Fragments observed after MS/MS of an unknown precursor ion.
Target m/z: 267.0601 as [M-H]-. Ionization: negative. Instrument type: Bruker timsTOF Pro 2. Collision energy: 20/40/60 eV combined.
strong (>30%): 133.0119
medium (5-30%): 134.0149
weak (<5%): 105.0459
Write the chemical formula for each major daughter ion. 133.0119 C8H5S-. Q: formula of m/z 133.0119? C8H5S-. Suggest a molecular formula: C15H12N2OS. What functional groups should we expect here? amide; benzene ring; pyridine; thiophene. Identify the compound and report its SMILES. O=C(NCc1cccnc1)c1csc2ccccc12.
